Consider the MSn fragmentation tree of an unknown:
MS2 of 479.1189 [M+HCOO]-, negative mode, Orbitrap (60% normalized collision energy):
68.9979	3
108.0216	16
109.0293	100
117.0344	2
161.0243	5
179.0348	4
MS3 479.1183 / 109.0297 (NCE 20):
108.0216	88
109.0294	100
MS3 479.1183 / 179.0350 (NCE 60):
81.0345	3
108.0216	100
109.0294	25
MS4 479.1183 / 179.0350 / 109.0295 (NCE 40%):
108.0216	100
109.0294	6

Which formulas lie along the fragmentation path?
C22H23O12-, minus C16H18O10 gives C6H5O2-
C22H23O12-, minus C13H16O8 gives C9H7O4-, minus C3H2O2 gives C6H5O2-
Formula: C21H22O10
Class: Lipids and lipid-like molecules > Saccharolipids
Name: Robustaside D
Smiles: c1cc(O)ccc1OC1OC(COC(=O)C=CC2(O)C=CC(=O)C=C2)C(O)C(O)C1O
